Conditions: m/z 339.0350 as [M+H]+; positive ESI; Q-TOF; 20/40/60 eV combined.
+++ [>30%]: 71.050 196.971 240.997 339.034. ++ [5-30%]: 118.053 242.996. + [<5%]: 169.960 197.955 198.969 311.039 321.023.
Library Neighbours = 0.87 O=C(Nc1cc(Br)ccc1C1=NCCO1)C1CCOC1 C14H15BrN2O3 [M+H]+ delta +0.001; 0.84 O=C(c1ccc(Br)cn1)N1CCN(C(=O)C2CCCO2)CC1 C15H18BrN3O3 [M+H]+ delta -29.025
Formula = C14H15BrN2O3
Fragments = 321.023 C14H14BrN2O2+, 311.039 C13H16BrN2O2+, 240.997 C9H10BrN2O+, 196.971 C7H6BrN2+, 71.050 C4H7O+
Neutral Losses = H2O (water) to 321.023, CO (carbon monoxide) to 311.039
Groups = amide, benzene ring, aryl bromide
Smiles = O=C(Nc1cc(Br)ccc1C1=NCCO1)C1CCCO1
Name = N-[5-bromo-2-(4,5-dihydro-1,3-oxazol-2-yl)phenyl]oxolane-2-carboxamide
